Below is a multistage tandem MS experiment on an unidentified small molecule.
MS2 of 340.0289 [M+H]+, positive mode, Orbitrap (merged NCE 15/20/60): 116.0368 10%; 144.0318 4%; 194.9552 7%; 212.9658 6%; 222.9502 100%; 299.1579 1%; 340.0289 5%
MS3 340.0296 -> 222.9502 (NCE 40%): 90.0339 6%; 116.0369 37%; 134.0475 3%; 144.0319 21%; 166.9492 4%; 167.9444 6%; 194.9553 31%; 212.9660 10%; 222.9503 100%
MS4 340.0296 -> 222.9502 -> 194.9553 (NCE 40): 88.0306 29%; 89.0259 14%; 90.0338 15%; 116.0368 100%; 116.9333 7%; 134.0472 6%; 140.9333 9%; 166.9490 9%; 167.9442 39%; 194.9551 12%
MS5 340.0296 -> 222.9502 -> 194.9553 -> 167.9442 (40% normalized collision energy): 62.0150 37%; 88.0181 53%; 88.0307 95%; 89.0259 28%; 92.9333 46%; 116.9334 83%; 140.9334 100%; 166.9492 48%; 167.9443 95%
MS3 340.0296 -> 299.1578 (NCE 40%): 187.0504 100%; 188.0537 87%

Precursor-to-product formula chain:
C13H15BrN3O3+ -(C5H11NO2)-> C8H4BrN2O+ -(CO)-> C7H4BrN2+ -(CHN)-> C6H3BrN+
Write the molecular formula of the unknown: C13H14BrN3O3. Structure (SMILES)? c1nn2cccc(Br)c2c1C(=O)NCC1COCCO1.
